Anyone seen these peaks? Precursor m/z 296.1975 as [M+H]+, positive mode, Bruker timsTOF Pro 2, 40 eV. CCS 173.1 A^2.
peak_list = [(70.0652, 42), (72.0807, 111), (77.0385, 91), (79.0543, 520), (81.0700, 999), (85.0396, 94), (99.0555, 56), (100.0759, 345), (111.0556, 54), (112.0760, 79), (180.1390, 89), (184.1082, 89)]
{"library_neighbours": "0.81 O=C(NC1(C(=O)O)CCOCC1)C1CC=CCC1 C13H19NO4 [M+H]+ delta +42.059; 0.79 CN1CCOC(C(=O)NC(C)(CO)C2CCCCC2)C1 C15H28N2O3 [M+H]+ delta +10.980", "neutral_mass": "295.1896", "formula": "C15H25N3O3", "fragments": "100.0759 C5H10NO+; 85.0396 C3H5N2O+; 81.0700 C6H9+; 79.0543 C6H7+; 72.0807 C4H10N+", "diagnostic_ions": "100.0759 = methylene-morpholinium", "smiles": "COCC1(CN2CC(C)OC(c3nnc(C)o3)C2)CCC1", "name": "(2R,6R)-4-{[1-(methoxymethyl)cyclobutyl]methyl}-2-methyl-6-(5-methyl-1,3,4-oxadiazol-2-yl)morpholine"}
